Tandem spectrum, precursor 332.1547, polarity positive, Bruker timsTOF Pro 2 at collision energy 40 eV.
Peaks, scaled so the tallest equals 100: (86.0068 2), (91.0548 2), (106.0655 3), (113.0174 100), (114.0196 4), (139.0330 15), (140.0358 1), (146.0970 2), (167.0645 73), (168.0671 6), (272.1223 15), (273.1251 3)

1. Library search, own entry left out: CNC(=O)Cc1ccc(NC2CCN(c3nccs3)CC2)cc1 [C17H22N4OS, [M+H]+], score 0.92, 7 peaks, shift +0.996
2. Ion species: [M+H]+
3. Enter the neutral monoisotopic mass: 331.1467
4. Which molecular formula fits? C16H21N5OS
5. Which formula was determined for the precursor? C16H22N5OS+
6. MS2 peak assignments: 272.1223 C15H18N3S+, 167.0645 C8H11N2S+, 139.0330 C6H7N2S+, 113.0174 C4H5N2S+, 106.0655 C7H8N+
7. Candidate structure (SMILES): NC(=O)NCc1ccc(NC2CCN(c3nccs3)CC2)cc1
